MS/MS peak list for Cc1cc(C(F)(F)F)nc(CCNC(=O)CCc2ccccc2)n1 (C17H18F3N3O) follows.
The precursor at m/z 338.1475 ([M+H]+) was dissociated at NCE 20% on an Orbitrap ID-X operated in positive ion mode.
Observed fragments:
strong (>30%): 189.0633 338.1472 206.0900
medium (5-30%): 150.0912 105.0698
weak (<5%): 177.0636 133.0647
